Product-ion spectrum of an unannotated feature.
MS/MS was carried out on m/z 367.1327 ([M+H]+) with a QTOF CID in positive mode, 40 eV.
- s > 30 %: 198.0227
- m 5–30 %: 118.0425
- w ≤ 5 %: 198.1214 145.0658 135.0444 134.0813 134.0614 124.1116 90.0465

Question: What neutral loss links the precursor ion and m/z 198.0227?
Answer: C9H15NO2
Question: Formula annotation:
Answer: C17H22N2O5S
Question: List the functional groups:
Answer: carboxylic acid; amide; sulfonamide; benzene ring; pyrrolidine
Question: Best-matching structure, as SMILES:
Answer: NS(=O)(=O)Cc1cccc(C(=O)N2C(C(=O)O)CC3CCCCC32)c1
